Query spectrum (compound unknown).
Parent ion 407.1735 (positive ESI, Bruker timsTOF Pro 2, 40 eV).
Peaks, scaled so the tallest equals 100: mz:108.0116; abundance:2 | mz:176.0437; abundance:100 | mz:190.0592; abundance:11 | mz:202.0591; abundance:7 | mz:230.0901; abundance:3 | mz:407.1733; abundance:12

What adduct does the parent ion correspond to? [M+H]+
Theoretical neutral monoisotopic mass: 406.1650
Which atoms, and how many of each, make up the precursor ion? C17H26F3N4O2S+
Give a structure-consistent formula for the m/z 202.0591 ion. C8H7F3N3+
Chemical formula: C17H25F3N4O2S
Index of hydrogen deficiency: 6
Give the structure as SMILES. C1CCCC(C2CCN(c3nccc(C(F)(F)F)n3)CC2)N(S(C)(=O)=O)C1
Name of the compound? 1-methanesulfonyl-2-{1-[4-(trifluoromethyl)pyrimidin-2-yl]piperidin-4-yl}azepane
